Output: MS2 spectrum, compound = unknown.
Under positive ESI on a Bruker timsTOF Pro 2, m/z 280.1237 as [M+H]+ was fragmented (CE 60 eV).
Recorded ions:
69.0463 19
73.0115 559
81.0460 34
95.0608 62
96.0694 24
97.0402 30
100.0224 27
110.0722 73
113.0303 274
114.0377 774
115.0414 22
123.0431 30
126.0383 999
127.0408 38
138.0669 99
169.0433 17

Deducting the [M+H]+ adduct from the precursor gives 280.1237 - 1.0073 = 279.1164 Da.
Exam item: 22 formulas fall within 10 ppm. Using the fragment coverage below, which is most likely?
C9H18FN5O2S -0.4 ppm, 100%
C10H22N3O2PS -2.2 ppm, 100%
C12H17N5OS +3.7 ppm, 100%
Fragment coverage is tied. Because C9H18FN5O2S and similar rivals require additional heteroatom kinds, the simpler C12H17N5OS is chosen (+3.7 ppm; RDBE 7).
The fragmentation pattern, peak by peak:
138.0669 C6H8N3O+, loss of C6H10N2S
126.0383 C6H8NS+, loss of C6H10N4O
114.0377 C5H8NS+, loss of C7H10N4O
113.0303 C5H7NS+, loss of C7H11N4O
110.0722 C5H8N3+, loss of C7H10N2OS
Substructure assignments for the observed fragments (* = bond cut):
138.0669 *C(=O)Nc1cn(C)nc1C
126.0383 *CCc1ncc(C)s1
114.0377 *Cc1ncc(C)s1
113.0303 *Cc1ncc(C)s1
So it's Cc1cnc(CCNC(=O)Nc2cn(C)nc2C)s1, which fits C12H17N5OS.
